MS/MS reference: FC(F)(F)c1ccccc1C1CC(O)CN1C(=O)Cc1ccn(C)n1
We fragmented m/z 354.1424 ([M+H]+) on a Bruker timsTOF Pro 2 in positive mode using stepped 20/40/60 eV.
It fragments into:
<MZ>95.0615 123.0563 127.0552 135.0486 147.0615 154.0660 174.0721 182.0932 192.0823 194.0785 214.0849 232.0955 319.1062 334.1375 336.1329 354.1430</MZ>
<intensity>81 22 4 4 9 7 15 15 4 19 20 35 3 5 15 100</intensity>
<ann>"" "" "" "" "" "" "" "C8H12N3O2+" "C11H11FNO+" "" "C11H11F3N+" "C11H13F3NO+" "C17H14F3N2O+" "C17H18F2N3O2+" "C17H17F3N3O+" "C17H19F3N3O2+"</ann>
Collision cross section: 175.4
